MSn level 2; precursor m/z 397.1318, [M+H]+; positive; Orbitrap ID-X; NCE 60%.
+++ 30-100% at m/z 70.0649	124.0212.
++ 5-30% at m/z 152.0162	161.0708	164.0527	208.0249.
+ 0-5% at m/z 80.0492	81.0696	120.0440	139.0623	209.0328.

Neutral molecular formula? C20H20N4O3S
Which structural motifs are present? amide, methoxy, thioether, benzene ring, pyridine, pyrrolidine
Structure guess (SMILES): COc1ccccc1-c1noc(C2CCCN2C(=O)CSc2ccncc2)n1
What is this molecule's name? 1-{2-[3-(2-METHOXYPHENYL)-1,2,4-OXADIAZOL-5-YL]PYRROLIDIN-1-YL}-2-(PYRIDIN-4-YLSULFANYL)ETHAN-1-ONE
